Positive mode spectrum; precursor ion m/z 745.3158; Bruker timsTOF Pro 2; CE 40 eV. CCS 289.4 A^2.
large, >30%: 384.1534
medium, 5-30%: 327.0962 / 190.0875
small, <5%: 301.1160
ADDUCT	[2M+Na]+
FORMULA	C18H23N3O5
FRAGMENTS	384.1534 C18H23N3NaO5+; 301.1160 C14H18N2NaO4+; 190.0875 C11H12NO2+
SMILES	CC(OC(=O)c1ccc(N2CCOCC2)cc1)C(=O)NC(=O)NC1CC1
NAME	1-[(cyclopropylcarbamoyl)amino]-1-oxopropan-2-yl 4-(morpholin-4-yl)benzoate
